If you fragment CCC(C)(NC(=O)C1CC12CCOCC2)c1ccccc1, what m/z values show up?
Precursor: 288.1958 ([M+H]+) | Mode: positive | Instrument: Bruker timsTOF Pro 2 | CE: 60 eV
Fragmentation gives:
65.039;3 / 77.039;16 / 91.054;100 / 93.070;2 / 105.070;7
Ion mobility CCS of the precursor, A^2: 167.8
